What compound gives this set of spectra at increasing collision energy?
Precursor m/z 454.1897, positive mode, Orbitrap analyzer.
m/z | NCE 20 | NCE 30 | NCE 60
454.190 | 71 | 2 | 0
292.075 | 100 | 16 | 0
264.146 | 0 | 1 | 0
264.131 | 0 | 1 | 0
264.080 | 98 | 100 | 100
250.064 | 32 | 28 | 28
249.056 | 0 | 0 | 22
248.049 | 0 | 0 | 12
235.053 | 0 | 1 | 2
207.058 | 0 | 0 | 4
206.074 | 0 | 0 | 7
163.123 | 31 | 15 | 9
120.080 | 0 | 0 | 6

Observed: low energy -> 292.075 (C13H14N3O3S+) base peak; high energy -> 264.080 (C12H14N3O2S+) base peak.
What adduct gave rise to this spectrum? [M+H]+. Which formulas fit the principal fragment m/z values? 292.075 C13H14N3O3S+, 264.080 C12H14N3O2S+, 250.064 C11H12N3O2S+, 248.049 C11H10N3O2S+, 163.123 C10H15N2+. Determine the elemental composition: C23H27N5O3S. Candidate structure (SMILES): CCc1cnc2c(c1SCC(=O)N1CCN(c3ccccc3)CC1)c(=O)n(C)c(=O)n2C.
